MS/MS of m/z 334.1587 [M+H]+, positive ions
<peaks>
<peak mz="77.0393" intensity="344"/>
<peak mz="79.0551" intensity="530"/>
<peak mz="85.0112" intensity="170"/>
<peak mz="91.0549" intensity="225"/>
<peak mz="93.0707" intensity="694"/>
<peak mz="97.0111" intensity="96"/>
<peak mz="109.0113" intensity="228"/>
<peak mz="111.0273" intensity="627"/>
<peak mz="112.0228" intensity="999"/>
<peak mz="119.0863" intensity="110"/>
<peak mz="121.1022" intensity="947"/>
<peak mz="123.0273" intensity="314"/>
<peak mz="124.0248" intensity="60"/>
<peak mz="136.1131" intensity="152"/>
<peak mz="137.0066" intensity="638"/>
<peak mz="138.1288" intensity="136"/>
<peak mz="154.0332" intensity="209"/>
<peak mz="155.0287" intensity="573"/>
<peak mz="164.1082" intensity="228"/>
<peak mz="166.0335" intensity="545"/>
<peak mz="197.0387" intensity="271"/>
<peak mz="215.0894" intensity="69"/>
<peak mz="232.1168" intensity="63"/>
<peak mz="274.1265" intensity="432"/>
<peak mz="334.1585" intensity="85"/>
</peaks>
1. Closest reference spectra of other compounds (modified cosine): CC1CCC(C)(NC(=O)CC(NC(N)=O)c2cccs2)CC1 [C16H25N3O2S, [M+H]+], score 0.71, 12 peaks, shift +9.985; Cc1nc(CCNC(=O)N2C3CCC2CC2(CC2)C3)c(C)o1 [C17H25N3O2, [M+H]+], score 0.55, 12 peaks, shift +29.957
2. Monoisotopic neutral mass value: 333.1511
3. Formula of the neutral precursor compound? C17H23N3O2S
4. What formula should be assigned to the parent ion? C17H24N3O2S+
5. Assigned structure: c1ccc(C(CC(=O)N2CC3(CCC3)C2C2CC2)NC(N)=O)s1
6. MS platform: Bruker timsTOF Pro 2
7. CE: 20/40/60 eV combined
8. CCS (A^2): 180.5
